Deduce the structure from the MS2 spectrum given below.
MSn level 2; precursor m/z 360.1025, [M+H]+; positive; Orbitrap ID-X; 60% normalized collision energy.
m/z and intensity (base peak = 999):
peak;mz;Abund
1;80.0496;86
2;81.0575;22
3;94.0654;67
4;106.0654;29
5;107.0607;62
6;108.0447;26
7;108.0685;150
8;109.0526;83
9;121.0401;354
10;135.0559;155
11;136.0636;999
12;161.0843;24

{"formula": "C17H17N3O4S", "smiles": "S(=O)(=O)(Nc1cnc2c(c1)CCO2)c1ccc(N2CCCC2=O)cc1"}
